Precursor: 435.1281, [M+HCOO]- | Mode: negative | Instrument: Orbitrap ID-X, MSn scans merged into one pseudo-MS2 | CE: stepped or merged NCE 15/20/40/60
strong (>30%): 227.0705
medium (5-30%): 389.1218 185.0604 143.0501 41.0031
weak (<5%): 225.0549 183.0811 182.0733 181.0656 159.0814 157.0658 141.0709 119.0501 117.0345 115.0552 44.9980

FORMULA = C20H22O8
CLASS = Stilbenes / Stilbene glycosides
NAME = Resveratrol 3-Glucoside
SMILES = OCC1OC(Oc2cc(O)cc(C=Cc3ccc(O)cc3)c2)C(O)C(O)C1O
REPORTED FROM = Vitis vinifera, Picea sitchensis, Picea obovata and others
